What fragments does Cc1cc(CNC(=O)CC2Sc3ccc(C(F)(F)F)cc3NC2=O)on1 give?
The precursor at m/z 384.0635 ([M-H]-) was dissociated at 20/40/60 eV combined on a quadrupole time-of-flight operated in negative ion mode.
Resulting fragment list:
**Dominant, over 30%** 192.0101
**Intermediate, 5 to 30%** 172.0036 / 144.9925
**Minor, up to 5%** 201.9940
CCS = 251.2
